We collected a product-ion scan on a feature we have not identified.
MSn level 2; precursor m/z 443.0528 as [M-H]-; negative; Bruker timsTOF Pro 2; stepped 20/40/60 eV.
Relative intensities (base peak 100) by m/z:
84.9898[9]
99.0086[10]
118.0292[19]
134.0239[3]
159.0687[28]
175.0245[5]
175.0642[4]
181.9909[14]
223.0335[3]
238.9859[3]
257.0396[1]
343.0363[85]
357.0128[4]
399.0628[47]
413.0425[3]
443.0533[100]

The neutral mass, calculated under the [M-H]- assumption, is 443.0528 + 1.0073 = 444.0601 Da.
formula_candidates=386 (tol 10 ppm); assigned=C18H15F3N2O6S; error=-0.5 ppm; rdbe=11
Fragment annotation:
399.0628 C17H14F3N2O4S-, loss of carbon dioxide (CO2)
343.0363 C17H9F2N2O2S-, loss of CH5FO4
159.0687 C10H9NO-, loss of C8H5F3NO5S
118.0292 C7H4NO-, loss of C11H10F3NO5S
84.9898 CF3O-, loss of C17H14N2O5S
The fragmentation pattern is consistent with O(c1cccc(NS(=O)(=O)c2ccc(N3CC(C(=O)O)CC3=O)cc2)c1)C(F)(F)F, formula C18H15F3N2O6S.
Why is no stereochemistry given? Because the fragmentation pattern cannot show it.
